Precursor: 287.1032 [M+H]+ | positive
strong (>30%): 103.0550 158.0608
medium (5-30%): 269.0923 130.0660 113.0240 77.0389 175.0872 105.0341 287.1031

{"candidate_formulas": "C15H14N2O4 (+2.0 ppm), C12H15FN2O5 (-2.0 ppm), C18H13F3 (-3.5 ppm), C13H19FN2S2 (-5.1 ppm); 40 CHNOPSFCl formulas within 10 ppm", "formula": "C15H14N2O4", "precursor_ion": "C15H15N2O4+", "fragments": "269.0923 C15H13N2O3+; 175.0872 C10H11N2O+; 158.0608 C10H8NO+; 130.0660 C9H8N+; 113.0240 C5H5O3+; 77.0389 C6H5+", "smiles": "O=C(O)C1CC1C(=O)NCc1coc(-c2ccccc2)n1", "instrument": "Bruker timsTOF Pro 2", "collision_energy": "stepped 20/40/60 eV", "ccs": "161.1"}
